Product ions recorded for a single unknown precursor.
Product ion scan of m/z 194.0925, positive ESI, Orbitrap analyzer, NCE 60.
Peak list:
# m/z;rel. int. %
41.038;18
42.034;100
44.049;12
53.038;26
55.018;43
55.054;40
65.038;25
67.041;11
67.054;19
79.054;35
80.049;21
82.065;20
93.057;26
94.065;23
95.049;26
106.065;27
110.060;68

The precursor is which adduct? [M+H-H2O]+
Annotate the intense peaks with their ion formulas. 79.054 C6H7+; 55.054 C4H7+; 55.018 C3H3O+
What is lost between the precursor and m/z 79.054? C3H5N3O2
Molecular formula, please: C9H13N3O3
What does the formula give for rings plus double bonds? 5
Moieties: carboxylic acid
SMILES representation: Cn1cc(C2OCCCC2C(=O)O)nn1
